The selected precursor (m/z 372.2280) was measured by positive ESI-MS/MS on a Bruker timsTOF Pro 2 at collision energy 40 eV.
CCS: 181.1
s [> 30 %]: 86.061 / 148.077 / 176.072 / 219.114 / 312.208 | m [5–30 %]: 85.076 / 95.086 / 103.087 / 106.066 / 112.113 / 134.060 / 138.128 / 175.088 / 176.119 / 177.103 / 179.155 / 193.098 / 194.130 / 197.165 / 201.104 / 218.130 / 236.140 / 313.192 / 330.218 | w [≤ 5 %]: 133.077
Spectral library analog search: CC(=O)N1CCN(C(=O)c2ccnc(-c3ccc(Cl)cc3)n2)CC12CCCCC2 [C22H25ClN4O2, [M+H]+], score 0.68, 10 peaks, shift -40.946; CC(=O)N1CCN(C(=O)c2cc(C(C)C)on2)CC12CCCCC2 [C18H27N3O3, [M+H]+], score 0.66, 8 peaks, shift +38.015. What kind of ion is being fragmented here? [M+H]+. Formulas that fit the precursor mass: C21H29N3O3 (-0.5 ppm), C13H31ClFN7O2 (-1.2 ppm), C18H30FN3O4 (-3.5 ppm), C14H34N3O6P (+5.9 ppm); 41 CHNOPSFCl formulas within 10 ppm. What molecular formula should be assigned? C21H29N3O3. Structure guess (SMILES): CC(=O)Nc1cccc(CC(=O)N2CCN(C(C)=O)C3(CCCCC3)C2)c1.
